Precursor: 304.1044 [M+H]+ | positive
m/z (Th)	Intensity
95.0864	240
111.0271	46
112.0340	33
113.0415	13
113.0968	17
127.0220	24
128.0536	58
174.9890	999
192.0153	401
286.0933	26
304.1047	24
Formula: C13H21NO3S2
Fragments: 192.0153 C6H10NO2S2+, 174.9890 C6H7O2S2+, 128.0536 C6H10NS+, 111.0271 C6H7S+, 95.0864 C7H11+
Name: N-[2-(hydroxymethyl)cyclohexyl]-2,5-dimethylthiophene-3-sulfonamide
Smiles: Cc1cc(S(=O)(=O)NC2CCCCC2CO)c(C)s1
Instrument: Bruker timsTOF Pro 2
Collision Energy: 20 eV
Ccs: 163.6
